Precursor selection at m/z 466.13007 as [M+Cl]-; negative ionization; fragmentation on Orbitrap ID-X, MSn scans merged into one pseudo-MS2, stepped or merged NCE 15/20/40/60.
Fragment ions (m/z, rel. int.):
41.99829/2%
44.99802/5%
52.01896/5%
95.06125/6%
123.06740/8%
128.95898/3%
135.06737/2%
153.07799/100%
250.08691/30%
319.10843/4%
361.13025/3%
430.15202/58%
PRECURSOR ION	C23H21ClN5O4-
NEUTRAL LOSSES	ClH (hydrogen chloride) to 430.15202
FORMULA	C23H21N5O4
GROUPS	ester; alcohol; methoxy; urea; benzene ring; alkyne
SMILES	COC(=O)c1cccc(C#Cc2cccc(NC(=O)N3CCn4nnc(CO)c4C3)c2)c1
